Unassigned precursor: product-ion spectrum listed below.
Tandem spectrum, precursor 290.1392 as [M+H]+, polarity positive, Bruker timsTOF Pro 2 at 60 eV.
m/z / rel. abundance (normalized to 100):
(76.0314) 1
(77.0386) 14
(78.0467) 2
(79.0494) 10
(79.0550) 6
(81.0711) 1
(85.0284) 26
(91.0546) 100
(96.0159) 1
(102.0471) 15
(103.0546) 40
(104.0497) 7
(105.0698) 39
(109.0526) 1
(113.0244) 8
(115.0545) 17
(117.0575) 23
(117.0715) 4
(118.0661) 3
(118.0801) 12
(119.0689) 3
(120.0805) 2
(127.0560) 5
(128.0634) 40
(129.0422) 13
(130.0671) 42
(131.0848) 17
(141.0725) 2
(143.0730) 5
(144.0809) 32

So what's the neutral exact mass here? 289.1314
Assign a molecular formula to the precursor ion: C16H20NO4+
Top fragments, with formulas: 130.0671 C9H8N+, 128.0634 C10H8+, 105.0698 C8H9+, 103.0546 C8H7+, 91.0546 C7H7+
Fragment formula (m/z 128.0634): C10H8+
Neutral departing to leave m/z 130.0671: C7H12O4
Are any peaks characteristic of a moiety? 91.0546 = benzyl/tropylium, 77.0386 = phenyl
From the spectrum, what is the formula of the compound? C16H19NO4
Unsaturation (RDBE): 8
Functional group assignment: carboxylic acid; amide; benzene ring; morpholine
Can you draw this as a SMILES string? CC1CN(C(=O)C2CC2C(=O)O)CC(c2ccccc2)O1
